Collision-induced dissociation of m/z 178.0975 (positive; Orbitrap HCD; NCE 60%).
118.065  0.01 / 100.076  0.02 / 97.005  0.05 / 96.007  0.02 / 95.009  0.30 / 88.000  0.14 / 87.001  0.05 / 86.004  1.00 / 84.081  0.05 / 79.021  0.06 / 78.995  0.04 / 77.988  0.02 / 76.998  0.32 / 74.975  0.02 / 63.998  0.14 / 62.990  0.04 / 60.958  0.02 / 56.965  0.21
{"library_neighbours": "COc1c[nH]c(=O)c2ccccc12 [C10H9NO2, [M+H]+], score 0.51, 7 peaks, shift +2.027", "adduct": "[M+H-H2O]+", "candidate_formulas": "C9H13N3O2 (+0.1 ppm)", "formula": "C9H13N3O2", "fragments": "84.081 C5H10N+", "groups": "carboxylic acid; tertiary amine; pyrrolidine; pyrazole", "smiles": "CN1CCCC1c1cc(C(=O)O)n[nH]1"}
